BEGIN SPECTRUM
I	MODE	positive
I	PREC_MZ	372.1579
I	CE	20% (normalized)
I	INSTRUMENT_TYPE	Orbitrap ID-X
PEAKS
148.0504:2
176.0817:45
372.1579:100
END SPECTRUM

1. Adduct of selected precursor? [M+H]+
2. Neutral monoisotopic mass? 371.1513
3. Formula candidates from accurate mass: C19H22ClN5O (-1.8 ppm), C14H24F3N3O3S (+4.2 ppm), C20H25N3S2 (+4.4 ppm); 40 CHNOPSFCl formulas within 5 ppm
4. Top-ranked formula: C19H22ClN5O
5. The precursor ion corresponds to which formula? C19H23ClN5O+
6. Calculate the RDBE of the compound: 11
7. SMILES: O=c1n(CCCN2CCN(c3cccc(Cl)c3)CC2)nc2ccccn12
8. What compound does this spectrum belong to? trazodone
